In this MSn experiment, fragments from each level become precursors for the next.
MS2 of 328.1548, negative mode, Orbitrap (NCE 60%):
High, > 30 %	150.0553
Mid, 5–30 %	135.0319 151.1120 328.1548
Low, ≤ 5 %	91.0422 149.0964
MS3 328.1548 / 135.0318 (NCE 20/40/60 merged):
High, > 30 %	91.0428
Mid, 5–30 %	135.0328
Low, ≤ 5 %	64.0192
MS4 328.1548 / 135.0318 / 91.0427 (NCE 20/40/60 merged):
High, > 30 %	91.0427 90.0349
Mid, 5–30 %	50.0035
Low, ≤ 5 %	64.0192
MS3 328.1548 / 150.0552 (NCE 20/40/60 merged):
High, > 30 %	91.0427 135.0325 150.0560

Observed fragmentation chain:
C19H22NO4-, minus C12H17O2 gives C7H5NO2-, minus CO2 gives C6H5N-
C19H22NO4-, minus C11H14O2 gives C8H8NO2-
- Adduct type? [M-H]-
- Based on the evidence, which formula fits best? C19H23NO4
- Annotation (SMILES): COC(=O)c1ccc(NC(=O)C23CCC(C)(C(=O)C2)C3(C)C)cc1
